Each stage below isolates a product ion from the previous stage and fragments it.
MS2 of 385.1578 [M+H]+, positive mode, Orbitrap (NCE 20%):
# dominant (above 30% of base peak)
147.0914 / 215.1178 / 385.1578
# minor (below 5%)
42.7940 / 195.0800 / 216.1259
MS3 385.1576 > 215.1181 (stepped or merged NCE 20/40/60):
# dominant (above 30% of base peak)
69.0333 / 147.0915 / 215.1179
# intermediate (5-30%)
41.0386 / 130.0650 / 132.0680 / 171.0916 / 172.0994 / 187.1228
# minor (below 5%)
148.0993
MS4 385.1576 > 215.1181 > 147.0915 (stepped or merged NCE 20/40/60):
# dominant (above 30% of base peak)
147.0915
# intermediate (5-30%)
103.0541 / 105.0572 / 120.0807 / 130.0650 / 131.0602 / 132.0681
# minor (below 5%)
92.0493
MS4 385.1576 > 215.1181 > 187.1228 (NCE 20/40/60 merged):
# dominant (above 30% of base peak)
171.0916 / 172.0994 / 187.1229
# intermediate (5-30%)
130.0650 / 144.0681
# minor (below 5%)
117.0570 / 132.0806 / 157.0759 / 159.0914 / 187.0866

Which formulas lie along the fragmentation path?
C21H25N2O3S+ -(C8H10O2S)-> C13H15N2O+ -(C4H4O)-> C9H11N2+
C21H25N2O3S+ -(C8H10O2S)-> C13H15N2O+ -(CO)-> C12H15N2+
FORMULA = C21H24N2O3S
SMILES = Cc1ccc(S(=O)(=O)Nc2ccc3c(c2)CCCN3C(=O)C2CC2)cc1C
